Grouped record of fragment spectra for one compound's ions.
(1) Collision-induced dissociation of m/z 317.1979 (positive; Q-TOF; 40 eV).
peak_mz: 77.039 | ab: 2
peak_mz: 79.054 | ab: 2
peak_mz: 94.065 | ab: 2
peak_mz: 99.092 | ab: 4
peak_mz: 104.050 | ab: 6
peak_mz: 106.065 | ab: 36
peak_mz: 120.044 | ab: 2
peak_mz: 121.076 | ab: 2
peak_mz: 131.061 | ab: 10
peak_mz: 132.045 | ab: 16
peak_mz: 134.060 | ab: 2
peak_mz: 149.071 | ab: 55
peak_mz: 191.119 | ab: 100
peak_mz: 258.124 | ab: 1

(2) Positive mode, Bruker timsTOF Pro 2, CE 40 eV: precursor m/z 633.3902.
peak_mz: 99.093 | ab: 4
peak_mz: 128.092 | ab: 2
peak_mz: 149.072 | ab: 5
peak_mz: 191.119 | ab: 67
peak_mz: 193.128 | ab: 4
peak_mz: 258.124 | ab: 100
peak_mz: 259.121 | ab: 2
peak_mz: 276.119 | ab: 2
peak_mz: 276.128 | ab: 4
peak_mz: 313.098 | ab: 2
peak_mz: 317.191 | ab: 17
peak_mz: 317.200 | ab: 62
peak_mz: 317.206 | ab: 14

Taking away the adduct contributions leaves 316.1906 from 317.1979 as [M+H]+; 316.1915 from 633.3902 as [2M+H]+.
formula	C17H24N4O2
fragments	from the [2M+H]+ precursor, 258.124 C14H16N3O2+, 191.119 C11H15N2O+, 149.072 C8H9N2O+, 99.093 C5H11N2+
smiles	CCCCc1noc(CNc2cccc(C(=O)NC(C)C)c2)n1
